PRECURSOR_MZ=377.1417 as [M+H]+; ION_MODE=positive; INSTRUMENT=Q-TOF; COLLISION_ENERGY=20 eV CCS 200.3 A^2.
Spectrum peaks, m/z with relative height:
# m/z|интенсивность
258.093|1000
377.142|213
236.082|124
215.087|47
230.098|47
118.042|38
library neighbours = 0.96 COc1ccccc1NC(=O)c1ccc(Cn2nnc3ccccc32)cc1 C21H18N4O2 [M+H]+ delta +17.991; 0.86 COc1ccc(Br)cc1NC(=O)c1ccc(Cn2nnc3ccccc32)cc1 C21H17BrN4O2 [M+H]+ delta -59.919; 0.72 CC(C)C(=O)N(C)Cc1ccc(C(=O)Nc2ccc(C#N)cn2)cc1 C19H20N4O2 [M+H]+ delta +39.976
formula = C21H17FN4O2
name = 4-[(1H-1,2,3-benzotriazol-1-yl)methyl]-N-(4-fluoro-2-methoxyphenyl)benzamide
smiles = COc1cc(F)ccc1NC(=O)c1ccc(Cn2nnc3ccccc32)cc1
